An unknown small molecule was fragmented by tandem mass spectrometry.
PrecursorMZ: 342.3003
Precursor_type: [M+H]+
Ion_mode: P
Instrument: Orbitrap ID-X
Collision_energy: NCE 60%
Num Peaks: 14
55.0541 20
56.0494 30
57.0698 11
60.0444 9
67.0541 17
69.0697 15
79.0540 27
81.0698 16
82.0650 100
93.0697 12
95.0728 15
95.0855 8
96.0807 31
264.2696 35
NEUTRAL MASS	341.2930
PRECURSOR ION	C20H40NO3+
FRAGMENTS	264.2696 C18H34N+, 96.0807 C6H10N+, 82.0650 C5H8N+
DIAGNOSTIC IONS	264.2696 = d18:1 sphingoid base, 57.0698 = butyl cation
FORMULA	C20H39NO3
RDBE	2
CLASS	Ceramides
GROUPS	amide; alcohol; long alkyl chain
SMILES	CCCCCCCCCCCCCC=CC(O)C(CO)NC(C)=O
NAME	N-acetylsphingosine
